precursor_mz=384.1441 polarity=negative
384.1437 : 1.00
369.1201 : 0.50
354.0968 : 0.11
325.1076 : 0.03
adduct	[M-H]-
formula	C21H23NO6
class	Tropones
smiles	COc1c(O)cc2c(c1OC)-c1ccc(OC)c(=O)cc1C(NC(C)=O)CC2
name	3-Desmethylcolchicine
main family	Colchicaceae
instrument	Orbitrap ID-X
collision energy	NCE 20%
